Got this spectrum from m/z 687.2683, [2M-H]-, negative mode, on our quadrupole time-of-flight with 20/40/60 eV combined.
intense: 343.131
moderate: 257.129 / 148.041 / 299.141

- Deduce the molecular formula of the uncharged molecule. C18H20N2O5
- SMILES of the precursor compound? O=C1COc2cc(C(=O)N3C(C(=O)O)CC4CCCCC43)ccc2N1
